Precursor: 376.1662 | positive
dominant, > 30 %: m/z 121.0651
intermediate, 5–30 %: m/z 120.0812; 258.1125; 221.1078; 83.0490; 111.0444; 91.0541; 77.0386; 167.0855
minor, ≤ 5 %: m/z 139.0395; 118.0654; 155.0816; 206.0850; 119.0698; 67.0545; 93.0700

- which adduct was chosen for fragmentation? [M+H]+
- Best-fit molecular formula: C22H21N3O3
- Note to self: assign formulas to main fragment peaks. 258.1125 C15H16NO3+; 221.1078 C15H13N2+; 120.0812 C8H10N+; 111.0444 C6H7O2+; 83.0490 C5H7O+
- Do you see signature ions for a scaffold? 91.0541 = benzyl/tropylium; 77.0386 = phenyl
- Which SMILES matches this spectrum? O=C(O)C12CC(C(=O)NCc3cccc(Cn4cnc5ccccc54)c3)(C1)C2
- Which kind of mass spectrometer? Bruker timsTOF Pro 2
- Collision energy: 40 eV
- CCS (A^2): 195.3
